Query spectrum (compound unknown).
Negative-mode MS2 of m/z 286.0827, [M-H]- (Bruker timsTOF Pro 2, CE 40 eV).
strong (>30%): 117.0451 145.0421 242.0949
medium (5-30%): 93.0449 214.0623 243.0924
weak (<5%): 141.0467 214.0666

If [M-H]- is correct, the neutral compound is 286.0827 + 1.0073 = 287.0900 Da.
There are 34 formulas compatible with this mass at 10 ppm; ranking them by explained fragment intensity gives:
C8H14N7O3P +1.4 ppm, 94%
C14H13N3O4 -2.2 ppm, 94%
C7H19ClN5O3P -5.0 ppm, 90%
Candidate C14H13N3O4 preferred (-2.2 ppm, RDBE 10); candidates such as C8H14N7O3P achieve the same coverage only with more heteroatom kinds.
Which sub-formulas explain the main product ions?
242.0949 C13H12N3O2-, loss of carbon dioxide (CO2)
214.0623 C11H8N3O2-, loss of C3H4O2
145.0421 C8H5N2O-, loss of C6H7NO3
117.0451 C7H5N2-, loss of C7H7NO4
Observed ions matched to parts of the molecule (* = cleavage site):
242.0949 *C1CCCN1C(=O)c1cnc2ccccn2c1=O
214.0623 *CCN(*)C(=O)c1cnc2ccccn2c1=O
145.0421 *c1cnc2ccccn2c1=O
Hit: 1-{4-oxo-4H-pyrido[1,2-a]pyrimidine-3-carbonyl}pyrrolidine-2-carboxylic acid, C14H13N3O4, O=C(O)C1CCCN1C(=O)c1cnc2ccccn2c1=O
